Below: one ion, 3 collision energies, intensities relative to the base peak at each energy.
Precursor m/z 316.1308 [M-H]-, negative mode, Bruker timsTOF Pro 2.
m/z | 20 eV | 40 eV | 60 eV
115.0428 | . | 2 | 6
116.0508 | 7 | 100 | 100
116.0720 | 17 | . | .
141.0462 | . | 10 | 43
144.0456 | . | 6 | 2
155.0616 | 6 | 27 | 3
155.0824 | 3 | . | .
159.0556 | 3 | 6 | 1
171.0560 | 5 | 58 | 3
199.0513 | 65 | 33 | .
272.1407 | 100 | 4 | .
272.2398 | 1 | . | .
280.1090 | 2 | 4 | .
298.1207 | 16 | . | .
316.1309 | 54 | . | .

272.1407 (C15H18N3O2-) dominates at low energy and 116.0508 (C8H6N-) at high energy.
FRAGMENTS	298.1207 C16H16N3O3-; 272.1407 C15H18N3O2-; 199.0513 C11H7N2O2-; 171.0560 C10H7N2O-; 155.0616 C10H7N2-; 141.0462 C9H5N2-; 116.0720 C5H10NO2-; 116.0508 C8H6N-
FORMULA	C16H19N3O4
SMILES	CC(C)N(CC(=O)O)C(=O)CNC(=O)c1cc2ccccc2[nH]1
